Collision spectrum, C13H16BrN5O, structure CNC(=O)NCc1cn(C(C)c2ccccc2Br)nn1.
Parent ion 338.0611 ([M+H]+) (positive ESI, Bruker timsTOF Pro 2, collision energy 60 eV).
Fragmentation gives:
77.039	22
78.047	15
82.041	7
99.067	4
103.055	44
104.063	100
156.081	8
182.981	8
